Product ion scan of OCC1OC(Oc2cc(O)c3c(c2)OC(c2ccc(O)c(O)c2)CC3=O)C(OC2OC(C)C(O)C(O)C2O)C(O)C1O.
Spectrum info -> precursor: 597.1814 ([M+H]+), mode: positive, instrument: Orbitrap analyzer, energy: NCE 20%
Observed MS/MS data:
{71.049, 65}[C4H7O+] {85.028, 129}[C4H5O2+] {129.054, 113}[C6H9O3+] {147.065, 45}[C6H11O4+] {289.071, 1000}[C15H13O6+] {331.081, 36}[C17H15O7+] {355.082, 34}[C19H15O7+] {399.109, 40}[C21H19O8+]
